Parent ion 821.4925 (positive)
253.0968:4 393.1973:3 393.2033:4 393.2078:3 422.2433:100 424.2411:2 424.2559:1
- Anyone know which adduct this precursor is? [2M+Na]+
- Chemical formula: C23H33N3O3
- Proposed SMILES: CCOc1cccc2[nH]cc(CCNC(=O)N3CCC(OC4CCCC4)CC3)c12
- MS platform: Bruker timsTOF Pro 2
- Which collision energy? 60 eV
- Collision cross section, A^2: 286.3
